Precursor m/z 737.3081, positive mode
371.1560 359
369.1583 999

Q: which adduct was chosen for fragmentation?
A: [2M+H]+
Q: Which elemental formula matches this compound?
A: C18H25ClN2O4
Q: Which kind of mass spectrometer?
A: Bruker timsTOF Pro 2
Q: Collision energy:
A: 20 eV
Q: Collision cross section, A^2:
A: 267.1
